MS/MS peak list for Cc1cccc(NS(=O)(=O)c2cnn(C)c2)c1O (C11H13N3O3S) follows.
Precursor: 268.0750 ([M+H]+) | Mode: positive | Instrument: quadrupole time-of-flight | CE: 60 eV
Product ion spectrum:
77.0391 37
77.0426 9
77.0467 8
78.0478 31
80.0504 13
81.0455 99
82.0534 100
83.0617 20
93.0576 16
94.0660 72
106.0661 7
116.0505 9
122.0610 36
122.0679 7
123.0706 11
147.0235 6
Collision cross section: 160.7
